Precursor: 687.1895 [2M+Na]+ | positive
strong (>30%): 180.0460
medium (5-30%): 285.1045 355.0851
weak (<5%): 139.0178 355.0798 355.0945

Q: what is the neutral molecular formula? C17H17FN2O2S. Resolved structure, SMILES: CSCc1ccc(NC(=O)c2ccc(F)c(NC(C)=O)c2)cc1. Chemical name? 3-acetamido-4-fluoro-N-{4-[(methylsulfanyl)methyl]phenyl}benzamide. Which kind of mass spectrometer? Bruker timsTOF Pro 2. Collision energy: 60 eV. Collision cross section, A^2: 252.1.
